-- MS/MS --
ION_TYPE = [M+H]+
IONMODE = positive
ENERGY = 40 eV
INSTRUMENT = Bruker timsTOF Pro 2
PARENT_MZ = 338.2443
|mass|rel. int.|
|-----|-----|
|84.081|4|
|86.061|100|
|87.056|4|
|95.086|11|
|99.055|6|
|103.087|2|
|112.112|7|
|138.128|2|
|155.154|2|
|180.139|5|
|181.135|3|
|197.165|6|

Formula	C18H31N3O3
Smiles	COC1CCCC1NC(=O)N1CCN(C(C)=O)C2(CCCCC2)C1
